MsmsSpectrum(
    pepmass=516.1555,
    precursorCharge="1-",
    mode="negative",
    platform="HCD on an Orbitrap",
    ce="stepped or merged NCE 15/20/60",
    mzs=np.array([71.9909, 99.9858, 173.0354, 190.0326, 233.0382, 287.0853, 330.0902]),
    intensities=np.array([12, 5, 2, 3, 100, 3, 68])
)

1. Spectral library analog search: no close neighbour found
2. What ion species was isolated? [M-H]-
3. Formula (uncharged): C23H27N5O7S
4. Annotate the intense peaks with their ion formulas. 330.0902 C16H16N3O3S-, 233.0382 C11H9N2O2S-, 71.9909 C2H2NS-
5. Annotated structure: CCN1CCN(C(=O)NC(C(=O)NC2C(=O)N3C2SC(C)(C)C3C(=O)O)c2ccccc2)C(=O)C1=O
6. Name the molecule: piperacillin
